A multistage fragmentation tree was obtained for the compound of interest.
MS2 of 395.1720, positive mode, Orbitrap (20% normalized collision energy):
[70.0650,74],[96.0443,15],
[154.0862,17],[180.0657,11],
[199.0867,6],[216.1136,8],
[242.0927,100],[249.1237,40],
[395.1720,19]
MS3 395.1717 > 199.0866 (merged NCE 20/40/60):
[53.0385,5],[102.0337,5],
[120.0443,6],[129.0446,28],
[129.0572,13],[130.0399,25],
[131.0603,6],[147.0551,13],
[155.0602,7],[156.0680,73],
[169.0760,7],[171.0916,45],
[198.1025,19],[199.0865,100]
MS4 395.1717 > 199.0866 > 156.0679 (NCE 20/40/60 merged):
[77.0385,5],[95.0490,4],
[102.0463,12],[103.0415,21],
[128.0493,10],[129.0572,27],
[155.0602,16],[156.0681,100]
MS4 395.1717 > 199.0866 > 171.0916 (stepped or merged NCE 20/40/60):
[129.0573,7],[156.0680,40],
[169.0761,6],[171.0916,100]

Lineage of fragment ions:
C21H23N4O4+ -(C9H12N2O3)-> C12H11N2O+ -(C2H3O)-> C10H8N2+
C21H23N4O4+ -(C9H12N2O3)-> C12H11N2O+ -(CO)-> C11H11N2+
The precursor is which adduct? [M+H]+. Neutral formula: C21H22N4O4. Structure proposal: COc1cccc(NC(=O)N2CCC(Oc3cnc4ccccc4n3)C2)c1OC.
